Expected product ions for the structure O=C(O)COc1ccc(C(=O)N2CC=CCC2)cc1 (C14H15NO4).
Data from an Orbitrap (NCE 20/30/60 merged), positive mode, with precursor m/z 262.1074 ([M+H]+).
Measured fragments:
abundant (> 30 %):
121.0282, 179.0340, 262.1076
less abundant (5–30 %):
67.0541, 162.0550
low abundance (≤ 5 %):
65.0383, 110.0601, 111.0438
